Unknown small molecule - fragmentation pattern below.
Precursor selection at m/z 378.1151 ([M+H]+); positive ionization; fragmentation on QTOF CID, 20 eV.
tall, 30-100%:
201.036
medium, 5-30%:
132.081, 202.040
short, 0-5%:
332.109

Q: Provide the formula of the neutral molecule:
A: C19H17F2NO5
Q: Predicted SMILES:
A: COc1ccc(C(=O)NC2(C(=O)O)Cc3ccccc3C2)cc1OC(F)F
